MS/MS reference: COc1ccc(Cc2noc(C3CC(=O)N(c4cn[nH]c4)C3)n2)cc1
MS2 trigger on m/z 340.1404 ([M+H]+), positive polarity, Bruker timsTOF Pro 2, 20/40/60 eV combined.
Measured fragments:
77.0389 (8, C6H5+), 78.0463 (4, C6H6+), 91.0545 (6, C7H7+), 96.0559 (4, C4H6N3+), 121.0652 (100, C8H9O+), 148.0635 (2, C6H6N5+), 150.0666 (2, C7H8N3O+), 163.0870 (10, C9H11N2O+), 217.0977 (9, C12H13N2O2+), 245.0921 (10, C13H13N2O3+), 340.1409 (13, C17H18N5O3+)
Collision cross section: 172.8
